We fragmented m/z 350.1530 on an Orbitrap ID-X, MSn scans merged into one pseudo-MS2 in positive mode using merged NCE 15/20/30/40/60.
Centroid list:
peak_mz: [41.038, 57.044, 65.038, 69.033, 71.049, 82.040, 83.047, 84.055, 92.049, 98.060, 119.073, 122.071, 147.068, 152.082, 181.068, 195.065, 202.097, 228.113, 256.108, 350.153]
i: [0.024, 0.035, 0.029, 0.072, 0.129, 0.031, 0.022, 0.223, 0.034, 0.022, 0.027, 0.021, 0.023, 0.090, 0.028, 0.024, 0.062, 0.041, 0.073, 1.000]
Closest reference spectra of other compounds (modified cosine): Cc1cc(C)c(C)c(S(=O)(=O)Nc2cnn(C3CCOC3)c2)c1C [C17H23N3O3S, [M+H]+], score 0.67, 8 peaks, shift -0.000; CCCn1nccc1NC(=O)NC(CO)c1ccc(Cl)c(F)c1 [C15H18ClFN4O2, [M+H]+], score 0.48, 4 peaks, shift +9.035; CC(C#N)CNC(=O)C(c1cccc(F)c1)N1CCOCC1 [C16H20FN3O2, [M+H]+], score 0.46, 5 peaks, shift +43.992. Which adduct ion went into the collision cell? [M+H]+. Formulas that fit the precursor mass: C17H23N3O3S (-0.8 ppm), C17H21ClFN5 (-3.5 ppm), C19H24ClNO3 (+3.6 ppm); 32 CHNOPSFCl formulas within 5 ppm. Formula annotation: C17H23N3O3S. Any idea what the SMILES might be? c1(S(=O)(=O)Nc2cnn(C3CCOC3)c2)ccc(C(C)(C)C)cc1.
